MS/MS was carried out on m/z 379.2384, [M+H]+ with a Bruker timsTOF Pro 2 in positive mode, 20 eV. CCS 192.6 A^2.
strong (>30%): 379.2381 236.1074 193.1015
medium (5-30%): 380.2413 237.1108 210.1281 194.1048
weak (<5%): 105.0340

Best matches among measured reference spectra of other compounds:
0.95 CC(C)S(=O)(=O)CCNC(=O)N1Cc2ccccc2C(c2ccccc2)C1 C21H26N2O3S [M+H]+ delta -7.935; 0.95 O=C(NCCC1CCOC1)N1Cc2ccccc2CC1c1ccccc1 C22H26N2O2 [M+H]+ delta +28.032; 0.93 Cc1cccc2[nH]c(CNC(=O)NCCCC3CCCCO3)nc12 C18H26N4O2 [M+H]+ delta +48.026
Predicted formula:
C24H30N2O2
Exercise: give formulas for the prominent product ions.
236.1074 C16H14NO+, 210.1281 C15H16N+, 193.1015 C15H13+
Structure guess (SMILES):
CC1CC(CCNC(=O)N2Cc3ccccc3CC2c2ccccc2)CCO1
